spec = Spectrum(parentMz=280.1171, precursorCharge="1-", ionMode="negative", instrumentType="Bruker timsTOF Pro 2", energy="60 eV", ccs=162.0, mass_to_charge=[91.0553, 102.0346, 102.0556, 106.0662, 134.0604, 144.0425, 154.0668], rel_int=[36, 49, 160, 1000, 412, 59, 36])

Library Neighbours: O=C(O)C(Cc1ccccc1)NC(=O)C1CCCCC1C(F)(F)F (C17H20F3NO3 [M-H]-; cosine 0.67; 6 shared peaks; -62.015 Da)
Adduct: [M-H]-
Formula: C12H18F3NO3
Fragments: 134.0604 C8H8NO-; 106.0662 C7H8N-; 102.0556 C4H8NO2-; 91.0553 C7H7-
Smiles: CC(CNC(=O)C1CCCCC1C(F)(F)F)C(=O)O
Name: 2-methyl-3-{[2-(trifluoromethyl)cyclohexyl]formamido}propanoic acid
